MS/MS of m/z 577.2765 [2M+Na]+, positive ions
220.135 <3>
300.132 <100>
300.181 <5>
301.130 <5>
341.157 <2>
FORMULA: C14H19N3O3
FRAGMENTS: 300.132 C14H19N3NaO3+
SMILES: c1(NC(=O)C2CCCOC2C)ccc(C(=O)NC)cn1
INSTRUMENT: Bruker timsTOF Pro 2
COLLISION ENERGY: 20/40/60 eV combined
CCS: 239.1
